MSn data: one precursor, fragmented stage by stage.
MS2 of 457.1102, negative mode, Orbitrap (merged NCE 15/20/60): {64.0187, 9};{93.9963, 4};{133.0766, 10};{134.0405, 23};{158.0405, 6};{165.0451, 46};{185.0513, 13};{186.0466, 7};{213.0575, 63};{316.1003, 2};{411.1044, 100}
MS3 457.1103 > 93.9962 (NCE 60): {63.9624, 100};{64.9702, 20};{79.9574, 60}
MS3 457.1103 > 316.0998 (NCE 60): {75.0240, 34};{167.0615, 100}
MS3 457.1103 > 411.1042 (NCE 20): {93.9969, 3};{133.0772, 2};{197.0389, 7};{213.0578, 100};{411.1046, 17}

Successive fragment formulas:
C20H18FN6O4S- -(C19H14FN5O2)-> CH4NO2S-
C20H18FN6O4S- -(C2H7NO4S)-> C18H11FN5-
C20H18FN6O4S- -(CH2O2)-> C19H16FN6O2S-
adduct: [M+HCOO]-
formula: C19H17FN6O2S
smiles: CNS(=O)(=O)c1ccc(CNc2ccc3nnc(-c4ccccc4F)n3n2)cc1
